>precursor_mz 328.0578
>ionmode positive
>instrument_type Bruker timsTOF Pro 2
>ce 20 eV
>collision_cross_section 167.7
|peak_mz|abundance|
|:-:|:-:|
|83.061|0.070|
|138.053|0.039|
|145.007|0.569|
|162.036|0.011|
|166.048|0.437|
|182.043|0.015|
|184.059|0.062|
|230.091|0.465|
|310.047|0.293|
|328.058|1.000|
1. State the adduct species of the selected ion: [M+H]+
2. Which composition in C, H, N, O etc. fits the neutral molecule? C10H12F3N3O4S
3. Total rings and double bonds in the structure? 5
4. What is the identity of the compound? rac-(3R,4R)-1-[(5-methyl-1H-pyrazol-4-yl)sulfonyl]-4-(trifluoromethyl)pyrrolidine-3-carboxylic acid
5. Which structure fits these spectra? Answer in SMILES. Cc1[nH]ncc1S(=O)(=O)N1CC(C(=O)O)C(C(F)(F)F)C1
